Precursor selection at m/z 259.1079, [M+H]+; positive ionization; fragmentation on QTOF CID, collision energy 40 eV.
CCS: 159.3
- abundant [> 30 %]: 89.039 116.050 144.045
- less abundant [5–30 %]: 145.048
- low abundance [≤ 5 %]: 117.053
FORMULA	C14H14N2O3
FRAGMENTS	144.045 C9H6NO+, 116.050 C8H6N+
GROUPS	carboxylic acid; amide; benzene ring; indole
SMILES	c1cccc2cc(C(=O)NC3(C(=O)O)CCC3)[nH]c12
